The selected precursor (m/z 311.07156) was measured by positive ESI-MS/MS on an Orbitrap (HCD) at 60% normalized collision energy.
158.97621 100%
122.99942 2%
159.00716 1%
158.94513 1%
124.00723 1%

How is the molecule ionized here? [M+H]+. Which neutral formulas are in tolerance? C15H16Cl2N2O (+1.0 ppm), C11H17ClFN2O3P (-2.1 ppm), C13H14F4O2S (-2.5 ppm); 38 CHNOPSFCl formulas within 5 ppm. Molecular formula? C15H16Cl2N2O. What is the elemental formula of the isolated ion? C15H17Cl2N2O+. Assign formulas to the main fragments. 158.97621 C7H5Cl2+. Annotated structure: CC(CNCc1cccc(Cl)c1Cl)Oc1ccccn1.
